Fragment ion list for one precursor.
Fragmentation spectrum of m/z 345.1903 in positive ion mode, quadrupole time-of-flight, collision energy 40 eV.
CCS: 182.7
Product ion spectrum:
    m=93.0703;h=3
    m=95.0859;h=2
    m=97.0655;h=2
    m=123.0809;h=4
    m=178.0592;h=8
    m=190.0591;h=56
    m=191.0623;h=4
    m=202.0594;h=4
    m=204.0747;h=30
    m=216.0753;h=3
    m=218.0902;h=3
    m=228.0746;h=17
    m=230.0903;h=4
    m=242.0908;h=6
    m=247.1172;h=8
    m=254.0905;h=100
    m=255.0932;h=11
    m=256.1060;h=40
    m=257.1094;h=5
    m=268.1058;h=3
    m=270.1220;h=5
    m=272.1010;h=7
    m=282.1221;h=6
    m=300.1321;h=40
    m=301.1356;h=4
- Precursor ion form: [M+H]+
- Formula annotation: C16H23F3N4O
- In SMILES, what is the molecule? Cc1cc(C(F)(F)F)nc(N2CC(N(C)C)C3(CCOCC3)C2)n1
